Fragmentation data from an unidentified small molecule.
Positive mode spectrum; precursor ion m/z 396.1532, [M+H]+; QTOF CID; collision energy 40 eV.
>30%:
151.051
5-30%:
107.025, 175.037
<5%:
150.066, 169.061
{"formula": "C19H20F3N3O3", "rdbe": "10", "groups": "amide; benzene ring; imidazole; trifluoromethyl", "smiles": "C(NC(=O)c1cn2c(n1)COCC2)C1(c2cccc(OC(F)(F)F)c2)CCC1", "name": "N-({1-[3-(trifluoromethoxy)phenyl]cyclobutyl}methyl)-5H,6H,8H-imidazo[2,1-c][1,4]oxazine-2-carboxamide"}
